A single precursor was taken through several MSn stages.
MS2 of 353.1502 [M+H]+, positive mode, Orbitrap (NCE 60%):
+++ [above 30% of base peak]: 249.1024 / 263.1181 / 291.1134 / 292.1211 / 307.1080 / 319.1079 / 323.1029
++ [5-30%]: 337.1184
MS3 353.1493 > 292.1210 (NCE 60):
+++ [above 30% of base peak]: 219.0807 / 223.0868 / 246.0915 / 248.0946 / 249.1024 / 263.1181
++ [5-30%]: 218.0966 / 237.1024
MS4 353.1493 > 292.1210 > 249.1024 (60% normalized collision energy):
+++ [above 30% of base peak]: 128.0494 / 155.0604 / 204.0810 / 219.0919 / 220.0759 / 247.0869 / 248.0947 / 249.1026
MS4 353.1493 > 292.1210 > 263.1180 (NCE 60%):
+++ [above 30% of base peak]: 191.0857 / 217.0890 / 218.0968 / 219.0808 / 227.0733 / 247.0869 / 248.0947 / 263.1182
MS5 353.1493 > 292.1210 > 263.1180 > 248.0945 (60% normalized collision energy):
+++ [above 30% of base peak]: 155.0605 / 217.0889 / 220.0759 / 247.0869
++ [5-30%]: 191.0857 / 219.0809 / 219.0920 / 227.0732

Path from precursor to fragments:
C20H21N2O4+ -(C2H5O2)-> C18H16N2O2+ -(C2H3O)-> C16H13N2O+
C20H21N2O4+ -(C2H5O2)-> C18H16N2O2+ -(CHO)-> C17H15N2O+ -(CH3)-> C16H12N2O+
Formula: C20H20N2O4
Class: Organoheterocyclic compounds > Pyridines and derivatives > Phenylpyridines
Smiles: COc1cc(-c2cc(-c3cccc(O)c3)cnc2N)cc(OC)c1OC
